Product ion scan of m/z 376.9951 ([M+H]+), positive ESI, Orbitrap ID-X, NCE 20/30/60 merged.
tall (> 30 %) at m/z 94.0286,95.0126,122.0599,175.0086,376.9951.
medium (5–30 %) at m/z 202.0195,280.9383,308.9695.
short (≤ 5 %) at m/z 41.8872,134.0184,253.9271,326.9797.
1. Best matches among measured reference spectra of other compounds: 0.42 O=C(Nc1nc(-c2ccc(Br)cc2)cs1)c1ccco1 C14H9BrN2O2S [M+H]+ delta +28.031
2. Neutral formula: C16H13BrN2O2S
3. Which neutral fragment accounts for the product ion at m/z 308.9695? C4H4O
4. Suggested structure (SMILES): CCN(C(=O)c1ccco1)c1nc(-c2ccc(Br)cc2)cs1
